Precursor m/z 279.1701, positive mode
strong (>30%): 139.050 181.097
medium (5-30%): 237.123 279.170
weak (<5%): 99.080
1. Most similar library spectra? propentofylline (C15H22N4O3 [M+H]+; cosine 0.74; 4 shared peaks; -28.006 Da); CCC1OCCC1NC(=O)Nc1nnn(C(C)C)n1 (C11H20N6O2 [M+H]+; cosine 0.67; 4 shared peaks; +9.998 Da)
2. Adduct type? [M+H]+
3. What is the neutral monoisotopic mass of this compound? 278.1630
4. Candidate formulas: C15H22N2O3 (-0.8 ppm), C8H19FN8O2 (+4.8 ppm), C12H23FN2O4 (-4.9 ppm); 7 CHNOPSFCl formulas within 5 ppm
5. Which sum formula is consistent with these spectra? C15H22N2O3
6. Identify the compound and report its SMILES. CC(C)Oc1cccc(C(=O)NC2(C)CCOCC2)n1
7. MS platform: Orbitrap ID-X
8. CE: 15% (normalized)
